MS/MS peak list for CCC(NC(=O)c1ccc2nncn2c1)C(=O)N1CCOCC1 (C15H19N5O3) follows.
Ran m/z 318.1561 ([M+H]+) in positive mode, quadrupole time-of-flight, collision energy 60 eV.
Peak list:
strong (>30%): 119.0481 118.0404 [C6H4N3+] 174.0542
medium (5-30%): 146.0599 203.0932 [C10H11N4O+] 143.0610
